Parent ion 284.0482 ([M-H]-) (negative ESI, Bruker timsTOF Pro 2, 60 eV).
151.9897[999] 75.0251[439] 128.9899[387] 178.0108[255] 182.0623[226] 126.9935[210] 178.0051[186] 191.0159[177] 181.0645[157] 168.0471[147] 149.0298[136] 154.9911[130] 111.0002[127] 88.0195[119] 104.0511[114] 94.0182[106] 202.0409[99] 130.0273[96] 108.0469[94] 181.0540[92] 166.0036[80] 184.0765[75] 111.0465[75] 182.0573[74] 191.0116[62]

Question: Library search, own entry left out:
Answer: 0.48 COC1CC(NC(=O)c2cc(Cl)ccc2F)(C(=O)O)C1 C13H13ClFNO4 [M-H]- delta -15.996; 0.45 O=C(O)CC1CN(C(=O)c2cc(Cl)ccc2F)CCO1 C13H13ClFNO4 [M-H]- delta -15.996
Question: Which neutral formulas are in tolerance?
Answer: C13H13ClFNO3 (-4.6 ppm), C10H17Cl2NO4 (+7.1 ppm), C9H14F2NO5P (-8.0 ppm); 42 CHNOPSFCl formulas within 10 ppm
Question: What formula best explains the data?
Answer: C13H13ClFNO3
Question: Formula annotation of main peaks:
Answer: 202.0409 C12H9ClN-, 184.0765 C12H10NO-, 181.0540 C9H8FNO2-, 178.0051 C9H5ClNO-, 166.0036 C8H5ClNO-, 151.9897 C7H3ClNO-, 128.9899 C6H3ClF-, 111.0002 C6H4Cl-
Question: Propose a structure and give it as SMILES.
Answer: O=C(NC1(C(=O)O)CCCC1)c1cc(Cl)ccc1F
